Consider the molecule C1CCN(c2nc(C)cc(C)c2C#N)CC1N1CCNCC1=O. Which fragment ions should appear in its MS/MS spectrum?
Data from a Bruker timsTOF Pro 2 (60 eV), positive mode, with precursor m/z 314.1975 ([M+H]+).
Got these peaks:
(77.039 15) <C6H5+>
(104.050 45) <C7H6N+>
(131.061 97) <C8H7N2+>
(133.076 23) <C8H9N2+>
(148.089 11) <C8H10N3+>
(159.093 15) <C10H11N2+>
(160.088 100) <C9H10N3+>
(171.080 16)
(172.088 39) <C10H10N3+>
(186.103 77) <C11H12N3+>
(198.102 14) <C12H12N3+>
(214.134 35) <C13H16N3+>
